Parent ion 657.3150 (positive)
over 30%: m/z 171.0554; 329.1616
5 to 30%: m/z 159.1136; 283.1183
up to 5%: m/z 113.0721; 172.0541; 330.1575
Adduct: [2M+H]+
Formula: C17H20N4O3
Fragments: 329.1616 C17H21N4O3+, 283.1183 C15H15N4O2+, 171.0554 C10H7N2O+, 159.1136 C7H15N2O2+, 113.0721 C5H9N2O+
Smiles: c1ccc(-c2cc(C(=O)N3CCN(C(=O)OCC)CC3)n[nH]2)cc1
Instrument: Bruker timsTOF Pro 2
Collision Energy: 20/40/60 eV combined
Ccs: 269.7
